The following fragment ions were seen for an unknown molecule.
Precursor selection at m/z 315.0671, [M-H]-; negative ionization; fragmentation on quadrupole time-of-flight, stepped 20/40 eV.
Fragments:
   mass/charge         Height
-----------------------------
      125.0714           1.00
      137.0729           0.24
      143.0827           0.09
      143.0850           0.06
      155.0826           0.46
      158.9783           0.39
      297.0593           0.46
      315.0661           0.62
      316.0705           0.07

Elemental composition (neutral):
C14H18Cl2N2O2
2D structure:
NC(=O)CCCNC(=O)CCCc1ccc(Cl)c(Cl)c1
